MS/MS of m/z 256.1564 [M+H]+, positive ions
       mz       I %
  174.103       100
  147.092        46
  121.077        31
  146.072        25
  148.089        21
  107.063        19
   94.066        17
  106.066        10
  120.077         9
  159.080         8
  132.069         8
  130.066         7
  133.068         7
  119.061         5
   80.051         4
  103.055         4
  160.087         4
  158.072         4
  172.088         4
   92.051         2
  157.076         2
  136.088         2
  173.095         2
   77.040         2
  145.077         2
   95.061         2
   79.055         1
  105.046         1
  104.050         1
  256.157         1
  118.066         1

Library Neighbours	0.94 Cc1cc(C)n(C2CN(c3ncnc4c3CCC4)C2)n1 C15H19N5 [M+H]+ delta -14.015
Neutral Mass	255.1484
Formula	C14H17N5
Groups	pyrazole; pyrimidine
Smiles	Cc1cnn(C2CN(c3ncnc4c3CCC4)C2)c1
Instrument	Bruker timsTOF Pro 2
Collision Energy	40 eV
Ccs	162.5
